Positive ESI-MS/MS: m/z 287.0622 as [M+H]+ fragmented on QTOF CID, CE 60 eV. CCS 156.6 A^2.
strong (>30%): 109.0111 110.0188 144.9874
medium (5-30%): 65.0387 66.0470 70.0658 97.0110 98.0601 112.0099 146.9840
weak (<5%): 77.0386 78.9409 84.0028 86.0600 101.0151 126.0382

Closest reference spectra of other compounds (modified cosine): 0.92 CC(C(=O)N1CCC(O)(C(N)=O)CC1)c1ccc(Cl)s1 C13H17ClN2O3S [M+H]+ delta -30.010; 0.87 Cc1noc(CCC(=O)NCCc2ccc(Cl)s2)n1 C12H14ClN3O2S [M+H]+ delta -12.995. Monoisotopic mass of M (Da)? 286.0543. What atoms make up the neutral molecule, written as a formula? C12H15ClN2O2S. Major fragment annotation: 144.9874 C6H6ClS+, 110.0188 C6H6S+, 109.0111 C6H5S+, 97.0110 C5H5S+, 65.0387 C5H5+. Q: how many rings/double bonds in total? 6. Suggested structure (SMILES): O=C1CCC(C(=O)NCCc2ccc(Cl)s2)CN1.
